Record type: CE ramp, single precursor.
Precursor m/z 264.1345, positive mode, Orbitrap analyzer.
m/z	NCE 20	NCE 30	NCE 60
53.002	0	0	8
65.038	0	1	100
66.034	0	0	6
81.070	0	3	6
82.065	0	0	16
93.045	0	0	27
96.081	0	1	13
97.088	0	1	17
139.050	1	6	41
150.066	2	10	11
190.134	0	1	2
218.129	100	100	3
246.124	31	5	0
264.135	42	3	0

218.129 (C12H16N3O+) rules the low-energy spectrum, and 65.038 (C5H5+) rules the high-energy one.
{"adduct": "[M+H]+", "formula": "C13H17N3O3", "smiles": "Cc1ccc(C(=O)N2CCCC(C)(C(=O)O)C2)nn1"}
